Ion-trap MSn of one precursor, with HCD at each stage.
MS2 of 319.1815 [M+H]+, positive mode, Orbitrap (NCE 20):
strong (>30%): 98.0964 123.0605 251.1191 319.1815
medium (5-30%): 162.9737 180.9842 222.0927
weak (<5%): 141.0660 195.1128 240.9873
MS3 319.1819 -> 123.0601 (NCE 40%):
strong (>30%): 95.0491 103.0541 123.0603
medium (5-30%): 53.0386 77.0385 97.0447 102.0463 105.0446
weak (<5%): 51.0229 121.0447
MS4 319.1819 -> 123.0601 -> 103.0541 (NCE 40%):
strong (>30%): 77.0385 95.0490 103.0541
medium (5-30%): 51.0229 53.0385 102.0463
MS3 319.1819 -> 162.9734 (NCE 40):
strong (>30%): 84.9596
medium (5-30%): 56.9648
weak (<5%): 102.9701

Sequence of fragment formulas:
C18H24FN2O2+ -(C10H16N2O2)-> C8H8F+ -(FH)-> C8H7+
Question: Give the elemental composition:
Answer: C18H23FN2O2
Question: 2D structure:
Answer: c1cc(C)c(CNC(=O)C2CC(=O)N(C3CCCC3)C2)c(F)c1
